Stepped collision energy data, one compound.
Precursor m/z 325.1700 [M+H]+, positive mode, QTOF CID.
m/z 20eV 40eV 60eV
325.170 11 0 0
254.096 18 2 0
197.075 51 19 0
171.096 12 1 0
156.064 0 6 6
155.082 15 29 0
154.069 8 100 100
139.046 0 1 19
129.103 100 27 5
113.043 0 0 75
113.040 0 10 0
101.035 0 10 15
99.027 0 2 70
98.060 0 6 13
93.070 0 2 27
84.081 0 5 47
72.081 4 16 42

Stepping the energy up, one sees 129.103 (C6H13N2O+) lose its lead to 154.069 (C8H12NS+).
Main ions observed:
254.096 C11H16N3O2S+; 197.075 C9H13N2OS+; 171.096 C8H15N2S+; 155.082 C7H11N2O2+; 154.069 C8H12NS+; 139.046 C7H9NS+; 129.103 C6H13N2O+; 101.035 C3H5N2O2+
Which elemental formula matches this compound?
C15H24N4O2S
Top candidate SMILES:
CC(C)(C)c1csc(CNC(=O)NCC(=O)N2CCCC2)n1
